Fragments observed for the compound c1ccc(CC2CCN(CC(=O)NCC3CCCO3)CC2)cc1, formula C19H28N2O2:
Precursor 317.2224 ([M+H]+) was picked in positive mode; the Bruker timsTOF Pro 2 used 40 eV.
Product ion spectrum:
91.055; 6 C7H7+ | 96.081; 5 C6H10N+ | 188.144; 100 C13H18N+
CCS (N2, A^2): 187.3
